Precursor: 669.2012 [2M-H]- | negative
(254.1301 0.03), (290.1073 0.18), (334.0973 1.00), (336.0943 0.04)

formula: C16H18ClN3O3
precursor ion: C32H35Cl2N6O6-
fragments: 334.0973 C16H17ClN3O3-; 290.1073 C15H17ClN3O-; 254.1301 C15H16N3O-
groups: carboxylic acid; amide; benzene ring; pyrazole; aryl chloride
smiles: Cc1c(C(=O)Nc2ccc(Cl)c(C(=O)O)c2)cnn1C(C)(C)C
instrument: Bruker timsTOF Pro 2
collision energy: 20/40/60 eV combined
ccs: 256.1
